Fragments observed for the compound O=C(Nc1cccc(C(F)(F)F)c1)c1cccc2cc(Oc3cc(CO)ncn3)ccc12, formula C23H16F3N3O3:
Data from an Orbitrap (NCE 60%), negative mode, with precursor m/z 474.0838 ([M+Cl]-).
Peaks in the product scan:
438.1061 (rel. 31) "C23H15F3N3O3-"
330.0738 (rel. 128)
221.0718 (rel. 83) "C14H9N2O-"
186.0172 (rel. 126) "C8H3F3NO-"
166.0112 (rel. 29) "C8H2F2NO-"
160.0381 (rel. 50) "C7H5F3N-"
143.0504 (rel. 999) "C10H7O-"
125.0358 (rel. 239) "C5H5N2O2-"
95.0251 (rel. 89) "C4H3N2O-"
